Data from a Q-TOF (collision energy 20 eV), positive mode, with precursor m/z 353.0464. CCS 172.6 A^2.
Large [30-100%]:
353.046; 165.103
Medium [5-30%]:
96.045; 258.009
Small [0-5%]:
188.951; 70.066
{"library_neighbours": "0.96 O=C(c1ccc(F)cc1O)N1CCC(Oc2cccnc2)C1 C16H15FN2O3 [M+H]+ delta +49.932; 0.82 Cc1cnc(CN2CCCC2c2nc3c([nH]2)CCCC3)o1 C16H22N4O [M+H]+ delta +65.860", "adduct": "[M+H]+", "candidate_formulas": "C15H6ClFN8 (+0.9 ppm), C11H16N2O7S2 (-2.2 ppm), C16H14Cl2N2O3 (+2.8 ppm), C7H9F5N6O3S (+4.0 ppm), C14H12N2O7S (+7.4 ppm); 154 CHNOPSFCl formulas within 10 ppm", "formula": "C16H14Cl2N2O3", "precursor_ion": "C16H15Cl2N2O3+", "fragments": "258.009 C11H10Cl2NO2+; 188.951 C7H3Cl2O2+; 165.103 C9H13N2O+; 96.045 C5H6NO+", "groups": "amide, phenol, benzene ring, pyridine, pyrrolidine, aryl chloride", "smiles": "N1(C(=O)c2c(O)cc(Cl)cc2Cl)CCC(Oc2cccnc2)C1"}
